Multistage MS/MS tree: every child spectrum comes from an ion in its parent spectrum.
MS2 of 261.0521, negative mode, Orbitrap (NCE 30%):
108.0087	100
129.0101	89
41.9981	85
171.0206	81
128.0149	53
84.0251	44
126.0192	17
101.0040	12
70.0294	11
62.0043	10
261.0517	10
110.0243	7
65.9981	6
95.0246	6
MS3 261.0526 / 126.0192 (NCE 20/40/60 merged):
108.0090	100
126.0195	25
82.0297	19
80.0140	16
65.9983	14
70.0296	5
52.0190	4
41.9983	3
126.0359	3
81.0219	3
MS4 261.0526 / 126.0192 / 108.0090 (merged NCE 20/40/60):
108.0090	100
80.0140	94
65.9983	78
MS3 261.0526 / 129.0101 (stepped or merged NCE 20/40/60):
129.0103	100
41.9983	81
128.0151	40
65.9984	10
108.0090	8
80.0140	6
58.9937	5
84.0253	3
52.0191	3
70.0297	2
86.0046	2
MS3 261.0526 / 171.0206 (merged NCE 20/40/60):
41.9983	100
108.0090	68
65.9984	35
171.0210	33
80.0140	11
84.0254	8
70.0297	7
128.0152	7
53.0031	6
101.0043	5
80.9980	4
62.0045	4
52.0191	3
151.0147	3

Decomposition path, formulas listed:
C9H10FN2O6-, minus C5H8O4 gives C4H2FN2O2-
C9H10FN2O6-, minus C3H6O3 gives C6H4FN2O3-
- How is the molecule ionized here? [M-H]-
- Write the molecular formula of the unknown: C9H11FN2O6
- What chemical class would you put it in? Nucleosides, nucleotides, and analogues / Pyrimidine nucleosides
- Propose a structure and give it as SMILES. O=c1[nH]c(=O)n(C2OC(CO)C(O)C2O)cc1F
- Which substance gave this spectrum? 5-Fluorouridine
